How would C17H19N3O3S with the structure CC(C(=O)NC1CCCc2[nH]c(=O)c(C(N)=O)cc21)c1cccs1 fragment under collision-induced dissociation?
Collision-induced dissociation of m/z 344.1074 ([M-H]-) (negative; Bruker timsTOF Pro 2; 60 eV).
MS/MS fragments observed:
strong (>30%): 144.0445 146.0607 [C9H8NO-] 171.0569 [C10H7N2O-]
medium (5-30%): 116.0501 [C8H6N-] 131.0384 [C8H5NO-] 143.0613 [C9H7N2-] 144.0536 169.0389 [C10H5N2O-] 189.0670 [C10H9N2O2-]
weak (<5%): 143.0673 147.0598
CCS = 184.9
